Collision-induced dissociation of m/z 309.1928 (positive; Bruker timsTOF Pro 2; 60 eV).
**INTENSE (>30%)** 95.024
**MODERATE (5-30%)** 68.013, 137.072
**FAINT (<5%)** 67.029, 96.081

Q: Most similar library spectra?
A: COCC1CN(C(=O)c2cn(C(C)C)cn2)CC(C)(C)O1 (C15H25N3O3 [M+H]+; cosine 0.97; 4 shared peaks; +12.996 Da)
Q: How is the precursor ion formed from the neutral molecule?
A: [M+H]+
Q: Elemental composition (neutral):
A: C15H24N4O3
Q: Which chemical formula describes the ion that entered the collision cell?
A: C15H25N4O3+
Q: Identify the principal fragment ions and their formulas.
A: 137.072 C7H9N2O+, 96.081 C6H10N+, 95.024 C4H3N2O+, 68.013 C3H2NO+
Q: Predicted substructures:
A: amide, alcohol, piperidine, imidazole
Q: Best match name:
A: 2-{3-hydroxy-1-[1-(propan-2-yl)-1H-imidazole-4-carbonyl]piperidin-3-yl}-N-methylacetamide
Q: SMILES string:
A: CNC(=O)CC1(O)CCCN(C(=O)c2cn(C(C)C)cn2)C1
